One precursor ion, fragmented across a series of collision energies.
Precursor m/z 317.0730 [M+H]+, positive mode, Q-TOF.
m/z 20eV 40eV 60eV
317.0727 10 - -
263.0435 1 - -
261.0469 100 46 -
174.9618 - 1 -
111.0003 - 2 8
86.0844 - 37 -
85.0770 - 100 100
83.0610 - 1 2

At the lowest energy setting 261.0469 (C10H14ClN2O2S+) is the base peak; at the highest, 85.0770 (C4H9N2+) is.
1. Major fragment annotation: 261.0469 C10H14ClN2O2S+; 86.0844 C4H10N2+; 85.0770 C4H9N2+
2. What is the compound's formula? C13H17ClN2O3S
3. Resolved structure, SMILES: CCC(=O)N1CCN(S(=O)(=O)c2cccc(Cl)c2)CC1
